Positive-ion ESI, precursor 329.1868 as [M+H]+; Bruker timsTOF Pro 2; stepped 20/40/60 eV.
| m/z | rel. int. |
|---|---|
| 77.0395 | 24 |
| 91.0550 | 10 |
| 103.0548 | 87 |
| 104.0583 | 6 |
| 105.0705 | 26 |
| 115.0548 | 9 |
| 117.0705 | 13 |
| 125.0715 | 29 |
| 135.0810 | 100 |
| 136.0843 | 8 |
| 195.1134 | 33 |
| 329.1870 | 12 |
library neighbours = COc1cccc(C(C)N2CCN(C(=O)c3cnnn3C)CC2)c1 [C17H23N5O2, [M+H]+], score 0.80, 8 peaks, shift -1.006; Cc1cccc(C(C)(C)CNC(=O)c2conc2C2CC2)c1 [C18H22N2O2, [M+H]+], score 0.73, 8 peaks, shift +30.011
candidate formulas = C19H24N2O3 (+2.5 ppm), C16H28ClF3O (+4.4 ppm), C16H28N2O3S (-7.7 ppm), C19H27ClF2 (+7.9 ppm), C12H29N2O6P (+9.8 ppm); 39 CHNOPSFCl formulas within 10 ppm
formula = C19H24N2O3
diagnostic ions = 91.0550 = benzyl/tropylium, 77.0395 = phenyl
smiles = C1CC(Oc2cc(CNC(COC)c3ccccc3)ccn2)CO1
